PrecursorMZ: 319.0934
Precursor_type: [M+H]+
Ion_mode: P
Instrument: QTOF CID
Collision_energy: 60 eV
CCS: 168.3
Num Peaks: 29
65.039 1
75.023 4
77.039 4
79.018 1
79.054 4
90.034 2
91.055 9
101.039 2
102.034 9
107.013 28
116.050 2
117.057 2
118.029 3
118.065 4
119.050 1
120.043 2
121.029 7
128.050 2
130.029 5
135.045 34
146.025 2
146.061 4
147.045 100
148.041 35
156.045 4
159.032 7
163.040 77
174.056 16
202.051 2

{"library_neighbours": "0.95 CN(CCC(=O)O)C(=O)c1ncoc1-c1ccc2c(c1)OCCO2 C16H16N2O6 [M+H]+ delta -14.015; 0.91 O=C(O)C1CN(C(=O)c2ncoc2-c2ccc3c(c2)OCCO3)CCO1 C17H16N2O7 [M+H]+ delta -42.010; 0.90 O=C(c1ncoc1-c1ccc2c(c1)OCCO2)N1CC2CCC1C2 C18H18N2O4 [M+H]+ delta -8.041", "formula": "C15H14N2O6", "fragments": "148.041 C8H6NO2+; 135.045 C8H7O2+; 107.013 C6H3O2+", "smiles": "n1coc(-c2ccc3c(c2)OCCO3)c1C(=O)NC(C)C(=O)O", "name": "(2R)-2-{[5-(2,3-dihydro-1,4-benzodioxin-6-yl)-1,3-oxazol-4-yl]formamido}propanoic acid"}
